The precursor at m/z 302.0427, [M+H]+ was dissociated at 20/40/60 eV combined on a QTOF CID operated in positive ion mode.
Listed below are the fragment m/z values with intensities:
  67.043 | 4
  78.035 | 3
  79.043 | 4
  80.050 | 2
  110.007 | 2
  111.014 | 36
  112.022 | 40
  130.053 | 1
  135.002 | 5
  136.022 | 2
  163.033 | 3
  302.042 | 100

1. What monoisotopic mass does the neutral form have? 301.0344
2. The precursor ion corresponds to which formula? C14H12N3OS2+
3. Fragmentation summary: 163.033 C8H7N2S+; 135.002 C6H3N2S+; 112.022 C5H6NS+; 111.014 C5H5NS+; 79.043 C5H5N+; 78.035 C5H4N+; 67.043 C4H5N+
4. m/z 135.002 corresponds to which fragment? C6H3N2S+
5. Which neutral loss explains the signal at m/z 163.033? C6H5NOS
6. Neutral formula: C14H11N3OS2
7. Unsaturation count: 11
8. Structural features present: lactam; nitrile; thioether; pyridine; thiophene
9. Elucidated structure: N#Cc1ccsc1N1CCC(Sc2ccncc2)C1=O
